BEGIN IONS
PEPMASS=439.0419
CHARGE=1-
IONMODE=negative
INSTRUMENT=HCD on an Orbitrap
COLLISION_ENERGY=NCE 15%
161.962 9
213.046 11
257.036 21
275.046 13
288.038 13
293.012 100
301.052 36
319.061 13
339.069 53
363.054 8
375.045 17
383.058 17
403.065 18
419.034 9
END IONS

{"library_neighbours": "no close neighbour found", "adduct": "[M-H]-", "formula": "C18H12ClF3N4O4", "class": "Organoheterocyclic compounds > Quinolines and derivatives > Quinoline carboxylic acids", "name": "Delafloxacin", "smiles": "Nc1nc(-n2cc(C(=O)O)c(=O)c3cc(F)c(N4CC(O)C4)c(Cl)c32)c(F)cc1F"}
